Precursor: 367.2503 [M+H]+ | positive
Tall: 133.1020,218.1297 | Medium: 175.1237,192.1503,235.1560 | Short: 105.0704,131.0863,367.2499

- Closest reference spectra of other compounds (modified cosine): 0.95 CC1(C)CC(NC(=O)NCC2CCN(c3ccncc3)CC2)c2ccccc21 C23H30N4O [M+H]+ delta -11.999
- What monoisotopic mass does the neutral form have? 366.2420
- Formulas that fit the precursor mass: C12H31FN10S (-2.1 ppm), C22H30N4O (+2.9 ppm), C17H36FN2O3P (-4.7 ppm), C19H40ClO2P (-6.6 ppm), C16H35FN4O2S (-9.4 ppm); 26 CHNOPSFCl formulas within 10 ppm
- What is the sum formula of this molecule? C22H30N4O
- What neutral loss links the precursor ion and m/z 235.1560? C10H12
- Substructure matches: urea, benzene ring, pyridine, piperidine
- Report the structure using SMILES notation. Cc1ccc(C(C)NC(=O)NCC2CCN(c3ccncc3)CC2)c(C)c1
- Instrument: Bruker timsTOF Pro 2
- Energy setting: 40 eV
- CCS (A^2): 191.1
